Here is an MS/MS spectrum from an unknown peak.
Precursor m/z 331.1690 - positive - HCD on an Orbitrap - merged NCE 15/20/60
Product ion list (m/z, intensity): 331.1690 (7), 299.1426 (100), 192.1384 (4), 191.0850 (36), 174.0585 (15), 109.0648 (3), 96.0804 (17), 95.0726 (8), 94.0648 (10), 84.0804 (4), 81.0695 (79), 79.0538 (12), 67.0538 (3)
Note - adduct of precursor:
[M+H]+
Any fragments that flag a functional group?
84.0804 = tetrahydropyridinium (piperidine type)
Provide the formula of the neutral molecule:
C15H26N2O4S
How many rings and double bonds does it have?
4
Groups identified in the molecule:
amide, methoxy, sulfonamide, piperidine
Structure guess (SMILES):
COC1(CNC(=O)C2CC=CCC2)CCN(S(C)(=O)=O)CC1
